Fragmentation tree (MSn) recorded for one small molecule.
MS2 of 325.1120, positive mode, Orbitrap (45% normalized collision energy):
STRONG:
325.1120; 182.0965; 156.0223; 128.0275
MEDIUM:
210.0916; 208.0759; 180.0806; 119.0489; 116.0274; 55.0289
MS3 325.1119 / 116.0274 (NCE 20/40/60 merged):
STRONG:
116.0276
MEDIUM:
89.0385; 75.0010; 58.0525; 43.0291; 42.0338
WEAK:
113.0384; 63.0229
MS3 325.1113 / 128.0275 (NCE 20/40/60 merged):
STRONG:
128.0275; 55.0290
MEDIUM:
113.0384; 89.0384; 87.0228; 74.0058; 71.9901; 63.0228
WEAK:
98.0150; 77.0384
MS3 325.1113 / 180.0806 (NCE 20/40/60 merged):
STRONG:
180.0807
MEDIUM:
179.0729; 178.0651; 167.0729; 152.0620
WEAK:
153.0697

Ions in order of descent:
C17H17N4OS+, minus C14H11NO gives C3H6N3S+
C17H17N4OS+, minus C13H11NO gives C4H6N3S+
C17H17N4OS+, minus C4H7N3OS gives C13H10N+
Q: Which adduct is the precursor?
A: [M+H]+
Q: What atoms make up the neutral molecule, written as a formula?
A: C17H16N4OS
Q: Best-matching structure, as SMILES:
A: Cn1cnnc1SCC(=O)N(c1ccccc1)c1ccccc1
